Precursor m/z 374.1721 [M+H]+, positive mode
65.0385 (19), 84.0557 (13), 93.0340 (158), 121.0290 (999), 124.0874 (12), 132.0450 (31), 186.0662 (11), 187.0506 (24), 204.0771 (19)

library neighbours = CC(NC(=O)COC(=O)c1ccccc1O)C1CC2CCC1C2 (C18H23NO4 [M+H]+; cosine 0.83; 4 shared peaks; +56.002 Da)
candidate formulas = C12H23N9O3S (+1.0 ppm), C17H28FN3OS2 (-2.6 ppm), C19H23N3O5 (+2.8 ppm), C24H23NO3 (-8.0 ppm), C18H26F2NO3P (+8.0 ppm); 72 CHNOPSFCl formulas within 10 ppm
formula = C19H23N3O5
fragments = 132.0450 C8H6NO+, 121.0290 C7H5O2+, 93.0340 C6H5O+
groups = carboxylic acid; amide; benzene ring; pyrazole
smiles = C1CC(Oc2ccc(C(=O)Nc3cnn(C(C)(C)C(=O)O)c3)cc2)CCO1
name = 2-methyl-2-{4-[4-(oxan-4-yloxy)benzamido]-1H-pyrazol-1-yl}propanoic acid
instrument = Bruker timsTOF Pro 2
collision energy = 60 eV
ccs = 205.6
